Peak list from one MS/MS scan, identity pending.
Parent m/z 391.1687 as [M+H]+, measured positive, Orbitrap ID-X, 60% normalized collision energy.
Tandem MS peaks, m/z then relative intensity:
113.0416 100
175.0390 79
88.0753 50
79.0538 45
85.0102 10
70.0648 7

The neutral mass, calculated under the [M+H]+ assumption, is 391.1687 - 1.0073 = 390.1614 Da.
My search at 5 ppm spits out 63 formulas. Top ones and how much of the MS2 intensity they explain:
C20H26N2O4S +0.2 ppm, 100%
C18H28F2N2OS2 +0.8 ppm, 100%
C13H26N8O2S2 -1.5 ppm, 100%
C15H27ClN6O2S +2.4 ppm, 100%
The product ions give C20H26N2O4S and C13H26N8O2S2 the same support; formula: C20H26N2O4S (+0.2 ppm, RDBE 9).
Breaking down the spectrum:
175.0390 C10H7O3+, loss of C10H20N2OS
113.0416 C6H9S+, loss of C14H18N2O4
88.0753 C4H10NO+, loss of C16H17NO3S
85.0102 C4H5S+, loss of C16H22N2O4
70.0648 C4H8N+, loss of C16H19NO4S
Which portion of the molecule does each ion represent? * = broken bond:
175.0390 *C(=O)c1cc2cccc(OC)c2o1
113.0416 *CC1(*)CCSCC1
88.0753 *N1CCOCC1
85.0102 *CCSCC*
Structure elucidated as C1CN(C2(CNC(=O)c3cc4cccc(OC)c4o3)CCSCC2)CCO1; its formula is C20H26N2O4S.
